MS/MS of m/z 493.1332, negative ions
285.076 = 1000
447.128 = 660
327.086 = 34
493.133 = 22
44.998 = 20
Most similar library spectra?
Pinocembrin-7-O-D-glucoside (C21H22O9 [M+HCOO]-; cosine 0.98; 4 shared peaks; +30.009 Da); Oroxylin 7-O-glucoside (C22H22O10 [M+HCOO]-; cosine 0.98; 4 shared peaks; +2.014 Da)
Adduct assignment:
[M+HCOO]-
Composition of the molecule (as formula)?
C22H24O10
Can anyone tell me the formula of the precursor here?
C23H25O12-
Identify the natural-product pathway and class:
Shikimates and Phenylpropanoids / Flavonoids
SMILES:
COc1ccc(C2CC(=O)c3c(O)cc(OC4OC(CO)C(O)C(O)C4O)cc3O2)cc1
What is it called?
Isosakuranin
Organisms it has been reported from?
Prunus verecunda, Prunus leveilleana and 2 more
Which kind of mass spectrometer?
Orbitrap ID-X
Collision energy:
NCE 15
